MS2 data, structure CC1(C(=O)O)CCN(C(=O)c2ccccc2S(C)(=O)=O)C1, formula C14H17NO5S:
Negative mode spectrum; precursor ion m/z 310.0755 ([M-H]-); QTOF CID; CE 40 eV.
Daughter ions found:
|ProductMz|Intensity [%]|Ion|
|:---|:---|:---|
|63.963|16|O2S-|
|78.986|95|CH3O2S-|
|91.056|8||
|93.034|6|C6H5O-|
|128.072|22|C6H10NO2-|
|139.993|3|C6H4O2S-|
|155.017|100|C7H7O2S-|
|180.997|31|C8H5O3S-|
